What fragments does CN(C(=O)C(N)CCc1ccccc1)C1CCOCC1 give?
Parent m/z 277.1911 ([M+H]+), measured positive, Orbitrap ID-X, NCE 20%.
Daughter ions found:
Major (over 30%) at m/z 134.0962 [C9H12N+]; 116.1067 [C6H14NO+].
Moderate (5 to 30%) at m/z 277.1918 [C16H25N2O2+]; 117.0696 [C9H9+]; 91.0540 [C7H7+].
